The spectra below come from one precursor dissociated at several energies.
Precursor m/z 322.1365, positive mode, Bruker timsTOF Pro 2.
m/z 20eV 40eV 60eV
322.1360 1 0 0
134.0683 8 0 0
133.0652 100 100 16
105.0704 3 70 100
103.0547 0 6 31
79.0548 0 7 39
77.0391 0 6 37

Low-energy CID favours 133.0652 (C9H9O+), whereas high-energy CID favours 105.0704 (C8H9+).
ADDUCT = [M+H]+
FORMULA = C16H17F2N3O2
SMILES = Cc1cc(C)cc(C(=O)NC2(c3noc(C(F)F)n3)CCC2)c1
